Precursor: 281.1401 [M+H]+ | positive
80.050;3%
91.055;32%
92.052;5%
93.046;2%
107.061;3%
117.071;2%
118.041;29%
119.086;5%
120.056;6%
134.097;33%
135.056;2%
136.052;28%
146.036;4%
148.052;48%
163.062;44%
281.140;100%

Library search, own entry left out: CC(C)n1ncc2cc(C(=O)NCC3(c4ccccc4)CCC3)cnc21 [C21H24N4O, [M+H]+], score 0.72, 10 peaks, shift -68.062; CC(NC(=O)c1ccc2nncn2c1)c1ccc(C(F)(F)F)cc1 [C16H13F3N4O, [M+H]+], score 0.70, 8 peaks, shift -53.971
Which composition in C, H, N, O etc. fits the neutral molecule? C16H16N4O
Looking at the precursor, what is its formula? C16H17N4O+
Peak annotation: 163.062 C7H7N4O+, 148.052 C7H6N3O+, 134.097 C9H12N+, 118.041 C6H4N3+, 91.055 C7H7+
Which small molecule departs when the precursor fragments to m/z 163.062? C9H10
Are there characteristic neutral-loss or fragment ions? 91.055 = benzyl/tropylium
Assigned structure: CCC(NC(=O)c1cnc2[nH]ncc2c1)c1ccccc1
Instrument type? Bruker timsTOF Pro 2
Which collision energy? 20/40/60 eV combined
Collision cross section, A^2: 176.0
